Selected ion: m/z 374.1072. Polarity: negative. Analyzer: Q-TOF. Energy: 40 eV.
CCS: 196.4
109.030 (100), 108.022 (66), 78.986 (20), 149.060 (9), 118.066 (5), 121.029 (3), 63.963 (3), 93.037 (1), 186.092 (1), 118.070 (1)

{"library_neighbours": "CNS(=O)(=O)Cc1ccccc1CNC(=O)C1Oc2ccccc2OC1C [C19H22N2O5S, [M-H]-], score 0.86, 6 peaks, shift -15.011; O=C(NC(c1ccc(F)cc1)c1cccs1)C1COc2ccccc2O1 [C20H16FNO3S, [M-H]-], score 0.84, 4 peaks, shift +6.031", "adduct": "[M-H]-", "neutral_mass": "375.1140", "candidate_formulas": "C19H21NO5S (+1.2 ppm), C12H16ClF2N9O (+2.8 ppm), C13H26ClNO7S (+7.0 ppm), C19H22ClN3OS (-7.3 ppm); 104 CHNOPSFCl formulas within 10 ppm", "formula": "C19H21NO5S", "precursor_ion": "C19H20NO5S-", "fragments": "149.060 C9H9O2-, 118.066 C8H8N-, 109.030 C6H5O2-, 108.022 C6H4O2-, 78.986 CH3O2S-", "smiles": "CC1Oc2ccccc2OC1C(=O)NCc1ccc(CS(C)(=O)=O)cc1", "name": "N-{[4-(methanesulfonylmethyl)phenyl]methyl}-3-methyl-2,3-dihydro-1,4-benzodioxine-2-carboxamide"}
